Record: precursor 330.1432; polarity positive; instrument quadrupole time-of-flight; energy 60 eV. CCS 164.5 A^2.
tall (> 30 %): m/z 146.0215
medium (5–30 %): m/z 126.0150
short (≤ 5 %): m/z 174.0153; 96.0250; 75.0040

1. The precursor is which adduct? [M+H]+
2. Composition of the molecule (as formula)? C15H18F3N3O2
3. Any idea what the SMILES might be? NC(=O)CC1CCCN(C(=O)c2ncccc2C(F)(F)F)CC1
